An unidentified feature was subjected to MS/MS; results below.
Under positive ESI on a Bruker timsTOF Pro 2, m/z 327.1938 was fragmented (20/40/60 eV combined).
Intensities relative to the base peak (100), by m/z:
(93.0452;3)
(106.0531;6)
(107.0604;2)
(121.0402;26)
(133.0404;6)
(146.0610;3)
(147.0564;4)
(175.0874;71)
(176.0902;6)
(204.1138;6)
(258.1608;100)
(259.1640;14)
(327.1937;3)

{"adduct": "[M+H]+", "formula": "C17H22N6O", "smiles": "O=C(c1ccc(NCC2CC2)nc1)N1CCCC1Cn1ccnn1"}
